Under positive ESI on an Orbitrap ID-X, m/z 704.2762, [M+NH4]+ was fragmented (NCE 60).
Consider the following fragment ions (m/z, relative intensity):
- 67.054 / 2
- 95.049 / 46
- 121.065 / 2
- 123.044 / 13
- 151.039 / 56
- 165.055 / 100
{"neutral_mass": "686.2422", "precursor_ion": "C31H46NO17+", "fragments": "165.055 C9H9O3+; 151.039 C8H7O3+; 95.049 C6H7O+", "formula": "C31H42O17", "rdbe": "11", "class": "Saccharolipids", "np_class": "Terpenoids; Monoterpenoids", "groups": "ester, phenol, alcohol, methoxy, glycoside, benzene ring", "smiles": "OCC1OC(OC2OC=C(C(=O)OC)C(CC(=O)OCC3OC(OCCc4ccc(O)cc4)C(O)C(O)C3O)C2=CC)C(O)C(O)C1O", "name": "Nuezhenide", "main_family": "Oleaceae"}
